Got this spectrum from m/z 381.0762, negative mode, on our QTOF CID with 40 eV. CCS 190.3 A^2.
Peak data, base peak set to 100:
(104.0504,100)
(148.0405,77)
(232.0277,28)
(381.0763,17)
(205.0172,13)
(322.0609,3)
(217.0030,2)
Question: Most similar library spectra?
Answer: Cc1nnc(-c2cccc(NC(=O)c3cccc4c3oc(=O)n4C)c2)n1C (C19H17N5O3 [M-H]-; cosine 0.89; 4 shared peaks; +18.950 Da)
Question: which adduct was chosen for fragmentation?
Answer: [M-H]-
Question: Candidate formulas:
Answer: C19H15ClN4O3 (+0.5 ppm), C12H12ClFN10O2 (+4.6 ppm), C19H15ClF4N2 (-6.6 ppm), C12H20ClN4O6P (+6.7 ppm); 185 CHNOPSFCl formulas within 10 ppm
Question: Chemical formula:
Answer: C19H15ClN4O3
Question: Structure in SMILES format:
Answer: c1(=O)oc2c(C(=O)Nc3cc(C)nn3-c3ccc(Cl)cc3)cccc2n1C
Question: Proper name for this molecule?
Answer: N-[1-(4-chlorophenyl)-3-methyl-1H-pyrazol-5-yl]-3-methyl-2-oxo-2,3-dihydro-1,3-benzoxazole-7-carboxamide
